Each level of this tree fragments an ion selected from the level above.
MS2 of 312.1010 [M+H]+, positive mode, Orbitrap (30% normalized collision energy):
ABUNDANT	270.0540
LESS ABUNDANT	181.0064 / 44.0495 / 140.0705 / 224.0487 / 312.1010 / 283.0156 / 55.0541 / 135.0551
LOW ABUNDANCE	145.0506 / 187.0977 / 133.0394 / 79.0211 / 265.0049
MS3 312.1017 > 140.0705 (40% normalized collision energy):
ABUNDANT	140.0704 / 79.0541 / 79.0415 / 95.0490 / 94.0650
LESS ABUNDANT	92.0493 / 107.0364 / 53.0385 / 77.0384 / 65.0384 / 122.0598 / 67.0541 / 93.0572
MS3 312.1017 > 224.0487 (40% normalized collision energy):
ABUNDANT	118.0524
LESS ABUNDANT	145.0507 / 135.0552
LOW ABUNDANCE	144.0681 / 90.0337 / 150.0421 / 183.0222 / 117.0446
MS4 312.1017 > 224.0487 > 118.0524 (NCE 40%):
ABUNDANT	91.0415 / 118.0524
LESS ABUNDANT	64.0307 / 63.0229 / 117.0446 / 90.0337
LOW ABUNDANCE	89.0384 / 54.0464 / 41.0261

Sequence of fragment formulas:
C13H18N3O4S+ -(C4H8O2)-> C9H10N3O2S+ -(C2H4NO2S)-> C7H6N2+
formula: C13H17N3O4S
smiles: CC(NS(=O)(=O)c1ccc2c(cnn2C(C)C)c1)C(=O)O
